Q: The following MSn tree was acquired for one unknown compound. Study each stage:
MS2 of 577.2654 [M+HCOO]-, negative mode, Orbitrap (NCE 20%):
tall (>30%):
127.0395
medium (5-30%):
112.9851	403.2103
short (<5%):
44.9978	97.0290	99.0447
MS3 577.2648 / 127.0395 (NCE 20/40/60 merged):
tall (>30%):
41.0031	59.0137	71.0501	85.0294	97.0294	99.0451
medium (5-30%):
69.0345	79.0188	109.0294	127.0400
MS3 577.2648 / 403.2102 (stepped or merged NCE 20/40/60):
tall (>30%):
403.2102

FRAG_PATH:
C30H41O11-, minus C24H34O8 gives C6H7O3-
C30H41O11-, minus C7H10O5 gives C23H31O6-
formula	C29H40O9
smiles	CC1CC(O)C2(O)OC3CC4(C=O)C(CCC5C4CCC4(C)C(C6=CC(=O)OC6)CCC54O)CC3OC2O1
main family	Apocynaceae
